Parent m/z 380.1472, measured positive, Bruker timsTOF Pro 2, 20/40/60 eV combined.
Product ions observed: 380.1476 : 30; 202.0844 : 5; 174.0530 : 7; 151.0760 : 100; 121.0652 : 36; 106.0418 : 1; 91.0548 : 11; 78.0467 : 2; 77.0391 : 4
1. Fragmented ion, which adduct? [M+H]+
2. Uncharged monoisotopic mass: 379.1395
3. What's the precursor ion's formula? C20H21F3NO3+
4. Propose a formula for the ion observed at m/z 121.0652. C8H9O+
5. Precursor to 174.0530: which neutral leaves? C12H14O3
6. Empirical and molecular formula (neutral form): C20H20F3NO3
7. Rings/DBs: 10
8. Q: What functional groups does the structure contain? amide; methoxy; benzene ring; trifluoromethyl
9. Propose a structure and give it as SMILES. COc1ccc(CC(=O)N2CCCc3cc(C(F)(F)F)ccc32)c(OC)c1
